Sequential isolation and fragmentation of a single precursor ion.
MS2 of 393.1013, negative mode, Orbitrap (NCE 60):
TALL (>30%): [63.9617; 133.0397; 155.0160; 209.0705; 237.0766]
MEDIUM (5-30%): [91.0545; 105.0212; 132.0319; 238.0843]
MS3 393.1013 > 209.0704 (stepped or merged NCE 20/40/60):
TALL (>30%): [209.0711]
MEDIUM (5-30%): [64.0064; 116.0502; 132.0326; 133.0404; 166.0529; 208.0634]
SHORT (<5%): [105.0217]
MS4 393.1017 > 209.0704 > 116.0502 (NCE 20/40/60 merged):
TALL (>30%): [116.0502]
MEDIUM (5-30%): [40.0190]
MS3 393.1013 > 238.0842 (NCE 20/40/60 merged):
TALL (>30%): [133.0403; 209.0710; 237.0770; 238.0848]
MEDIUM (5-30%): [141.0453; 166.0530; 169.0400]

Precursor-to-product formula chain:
C20H17N4O3S- -(C7H7O2S)-> C13H10N4O-
{"adduct": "[M-H]-", "formula": "C20H18N4O3S", "smiles": "Cc1ccc(S(=O)(=O)c2c(Nc3ccccc3)[nH]n3c(=O)cc(C)nc23)cc1"}
